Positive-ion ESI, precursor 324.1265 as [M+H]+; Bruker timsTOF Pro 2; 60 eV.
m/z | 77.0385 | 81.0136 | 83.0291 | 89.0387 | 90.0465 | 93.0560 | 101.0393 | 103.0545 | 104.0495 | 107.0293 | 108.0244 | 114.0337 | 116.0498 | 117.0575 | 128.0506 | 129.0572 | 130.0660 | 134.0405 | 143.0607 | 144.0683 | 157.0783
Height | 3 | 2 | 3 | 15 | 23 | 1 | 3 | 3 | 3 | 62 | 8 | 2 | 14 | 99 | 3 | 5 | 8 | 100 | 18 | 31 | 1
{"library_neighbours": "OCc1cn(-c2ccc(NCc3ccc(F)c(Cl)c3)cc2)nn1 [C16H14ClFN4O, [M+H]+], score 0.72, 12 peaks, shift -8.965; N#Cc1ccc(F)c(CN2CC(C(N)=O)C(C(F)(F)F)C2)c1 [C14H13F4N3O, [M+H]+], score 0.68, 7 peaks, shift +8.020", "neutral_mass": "323.1182", "candidate_formulas": "C17H14FN5O (+3.0 ppm), C17H17N5S (-3.8 ppm), C20H13N5 (+6.6 ppm), C15H24Cl2FNO (-8.3 ppm); 44 CHNOPSFCl formulas within 10 ppm", "formula": "C17H14FN5O", "fragments": "143.0607 C9H7N2+; 134.0405 C8H5FN+; 107.0293 C7H4F+", "rdbe": "13", "groups": "alcohol, aniline nitrogen, nitrile, benzene ring, aryl fluoride", "smiles": "c1(NCc2cc(C#N)ccc2F)ccc(-n2cc(CO)nn2)cc1"}
